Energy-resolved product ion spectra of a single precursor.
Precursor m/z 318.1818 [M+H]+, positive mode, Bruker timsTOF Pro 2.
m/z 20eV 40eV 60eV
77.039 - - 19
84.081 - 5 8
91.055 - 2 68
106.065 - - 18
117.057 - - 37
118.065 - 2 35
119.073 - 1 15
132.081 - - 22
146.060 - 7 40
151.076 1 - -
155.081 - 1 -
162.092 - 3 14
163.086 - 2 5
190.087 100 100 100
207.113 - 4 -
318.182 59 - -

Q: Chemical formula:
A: C17H23N3O3
Q: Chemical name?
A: 4-(morpholin-4-yl)-N-(2-oxoazepan-3-yl)benzamide
Q: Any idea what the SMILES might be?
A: O=C(NC1CCCCNC1=O)c1ccc(N2CCOCC2)cc1
